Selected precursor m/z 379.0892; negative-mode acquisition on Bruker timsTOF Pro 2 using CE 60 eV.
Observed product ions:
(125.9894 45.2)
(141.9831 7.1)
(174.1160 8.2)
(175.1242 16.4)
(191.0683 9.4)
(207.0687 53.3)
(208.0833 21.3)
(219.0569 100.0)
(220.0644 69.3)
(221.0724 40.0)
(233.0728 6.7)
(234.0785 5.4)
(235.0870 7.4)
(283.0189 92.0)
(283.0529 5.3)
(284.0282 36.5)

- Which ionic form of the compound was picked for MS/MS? [M-H]-
- What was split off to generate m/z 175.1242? C7H5ClO3S
- Empirical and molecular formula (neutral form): C18H21ClN2O3S
- Connectivity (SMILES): CCCN1Cc2cccc(NS(=O)(=O)c3cc(OC)ccc3Cl)c2C1
